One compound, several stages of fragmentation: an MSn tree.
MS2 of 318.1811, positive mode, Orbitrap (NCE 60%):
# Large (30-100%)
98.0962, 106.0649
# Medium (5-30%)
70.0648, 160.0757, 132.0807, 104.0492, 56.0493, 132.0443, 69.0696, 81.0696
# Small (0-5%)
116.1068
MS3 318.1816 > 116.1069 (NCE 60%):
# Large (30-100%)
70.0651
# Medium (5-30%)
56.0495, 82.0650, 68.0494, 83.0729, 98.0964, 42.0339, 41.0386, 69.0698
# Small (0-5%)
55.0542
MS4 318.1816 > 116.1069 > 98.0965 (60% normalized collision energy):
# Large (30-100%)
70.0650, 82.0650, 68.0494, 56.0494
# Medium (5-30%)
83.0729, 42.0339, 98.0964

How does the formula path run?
C17H24N3O3+ -(C11H10N2O2)-> C6H14NO+ -(H2O)-> C6H12N+
adduct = [M+H]+
formula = C17H23N3O3
smiles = CC1(O)CCCN(C(=O)NC2CCN(c3ccccc3)C2=O)C1
